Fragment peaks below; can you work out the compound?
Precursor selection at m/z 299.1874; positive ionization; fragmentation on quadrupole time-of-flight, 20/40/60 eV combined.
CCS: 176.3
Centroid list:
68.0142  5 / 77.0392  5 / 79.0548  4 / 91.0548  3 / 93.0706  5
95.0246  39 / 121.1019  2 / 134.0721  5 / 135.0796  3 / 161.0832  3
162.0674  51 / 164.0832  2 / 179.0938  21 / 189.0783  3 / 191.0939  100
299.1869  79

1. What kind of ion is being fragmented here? [M+H]+
2. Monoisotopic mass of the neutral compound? 298.1794
3. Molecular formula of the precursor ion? C17H23N4O+
4. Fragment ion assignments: 191.0939 C9H11N4O+, 189.0783 C9H9N4O+, 179.0938 C8H11N4O+, 162.0674 C8H8N3O+, 134.0721 C7H8N3+, 93.0706 C7H9+, 79.0548 C6H7+, 77.0392 C6H5+
5. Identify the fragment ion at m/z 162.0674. C8H8N3O+
6. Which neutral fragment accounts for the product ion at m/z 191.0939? C8H12
7. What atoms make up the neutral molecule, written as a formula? C17H22N4O
8. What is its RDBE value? 9
9. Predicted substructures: amide; aniline nitrogen; pyrimidine
10. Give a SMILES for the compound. C1CCC12CN(C(=O)c1cnc(C3CC3)nc1N)C2C1CC1
11. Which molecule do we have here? 2-cyclopropyl-5-{1-cyclopropyl-2-azaspiro[3.3]heptane-2-carbonyl}pyrimidin-4-amine
